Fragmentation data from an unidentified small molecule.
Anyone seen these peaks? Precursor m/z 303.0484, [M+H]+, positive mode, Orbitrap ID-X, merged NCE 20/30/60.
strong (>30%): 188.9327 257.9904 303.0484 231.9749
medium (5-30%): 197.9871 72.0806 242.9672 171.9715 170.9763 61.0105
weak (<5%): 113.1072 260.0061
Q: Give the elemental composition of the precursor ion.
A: C13H17Cl2N2S+
Q: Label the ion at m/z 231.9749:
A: C9H8Cl2NS+
Q: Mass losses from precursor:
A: C2H7N (dimethylamine or ethylamine) to 257.9904
Q: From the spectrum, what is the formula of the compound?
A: C13H16Cl2N2S
Q: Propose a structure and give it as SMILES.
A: CCN1CCN(C(=S)c2ccc(Cl)c(Cl)c2)CC1
